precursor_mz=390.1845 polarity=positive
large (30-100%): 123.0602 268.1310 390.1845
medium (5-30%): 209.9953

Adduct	[M+H]+
Candidate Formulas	C15H30F2NO6P (-1.7 ppm), C21H20FN7 (+2.1 ppm), C17H25F6NO2 (-4.4 ppm), C18H32NO4PS (-4.5 ppm); 47 CHNOPSFCl formulas within 5 ppm
Formula	C21H20FN7
Fragments	268.1310 C13H14N7+; 123.0602 C8H8F+
Name	ilginatinib
Smiles	CC(Nc1cc(-c2cnn(C)c2)cc(Nc2cnccn2)n1)c1ccc(F)cc1
Instrument	Orbitrap ID-X
Collision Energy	NCE 20%
